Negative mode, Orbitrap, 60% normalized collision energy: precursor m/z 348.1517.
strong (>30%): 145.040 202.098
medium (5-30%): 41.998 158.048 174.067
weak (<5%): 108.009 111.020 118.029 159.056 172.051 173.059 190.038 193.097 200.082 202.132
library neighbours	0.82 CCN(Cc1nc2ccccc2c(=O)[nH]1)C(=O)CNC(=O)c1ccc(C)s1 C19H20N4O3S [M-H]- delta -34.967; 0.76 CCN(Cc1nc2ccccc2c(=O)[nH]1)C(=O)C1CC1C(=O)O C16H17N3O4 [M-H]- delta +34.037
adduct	[M-H]-
neutral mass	349.1602
formula	C18H21F2N3O2
fragments	202.098 C11H12N3O-, 174.067 C9H8N3O-, 158.048 C9H6N2O-, 145.040 C8H5N2O-, 41.998 CNO-
smiles	CCN(Cc1nc2ccccc2c(=O)[nH]1)C(=O)C1CCC(F)(F)CC1
